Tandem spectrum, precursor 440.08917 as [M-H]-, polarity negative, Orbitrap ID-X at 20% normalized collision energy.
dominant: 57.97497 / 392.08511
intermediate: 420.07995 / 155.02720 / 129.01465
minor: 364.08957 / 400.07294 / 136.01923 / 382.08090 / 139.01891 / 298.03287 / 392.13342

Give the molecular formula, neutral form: C22H17F2N3O3S. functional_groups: amide, benzene ring, thiazole, pyrimidine, aryl fluoride. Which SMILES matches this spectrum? Cc1nc2scc(-c3cccc(NC(=O)COc4ccc(F)cc4F)c3)n2c(=O)c1C.
